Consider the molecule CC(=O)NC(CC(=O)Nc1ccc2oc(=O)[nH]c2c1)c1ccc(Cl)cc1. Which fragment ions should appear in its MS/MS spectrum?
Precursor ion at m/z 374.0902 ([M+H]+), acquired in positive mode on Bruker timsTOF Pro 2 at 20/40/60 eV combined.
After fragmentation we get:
strong (>30%): 140.0268 [C7H7ClN+] 149.0356 165.0109 [C9H6ClO+] 182.0373 [C9H9ClNO+] 224.0487
medium (5-30%): 102.0467 [C8H6+] 103.0544 [C8H7+] 137.0159 [C8H6Cl+] 139.0313 [C8H8Cl+] 177.0303 [C8H5N2O3+] 273.0435 315.0540 [C16H12ClN2O3+]
weak (<5%): 101.0391 [C8H5+] 106.0294 [C6H4NO+] 113.0158 [C6H6Cl+] 122.0233 161.0362
